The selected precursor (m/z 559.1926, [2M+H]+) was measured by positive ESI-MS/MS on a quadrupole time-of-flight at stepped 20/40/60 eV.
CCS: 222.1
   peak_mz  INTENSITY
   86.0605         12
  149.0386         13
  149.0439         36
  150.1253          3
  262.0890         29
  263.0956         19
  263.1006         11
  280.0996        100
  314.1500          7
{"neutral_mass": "279.0929", "formula": "C14H17NO3S", "fragments": "280.0996 C14H18NO3S+; 262.0890 C14H16NO2S+; 86.0605 C4H8NO+", "groups": "carboxylic acid, amide, thioether, benzene ring", "smiles": "CC(CNC(=O)C1SCCc2ccccc21)C(=O)O"}
